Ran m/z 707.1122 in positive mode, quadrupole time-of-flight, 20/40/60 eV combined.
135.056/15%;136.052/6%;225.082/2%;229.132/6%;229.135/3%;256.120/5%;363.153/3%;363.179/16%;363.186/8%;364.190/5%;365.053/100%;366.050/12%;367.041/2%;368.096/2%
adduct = [2M+Na]+
neutral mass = 342.0620
formula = C13H15FN4O2S2
name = (2S,4R)-1-[2-(dimethylamino)thieno[2,3-d][1,3]thiazole-5-carbonyl]-4-fluoropyrrolidine-2-carboxamide
smiles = CN(C)c1nc2sc(C(=O)N3CC(F)CC3C(N)=O)cc2s1
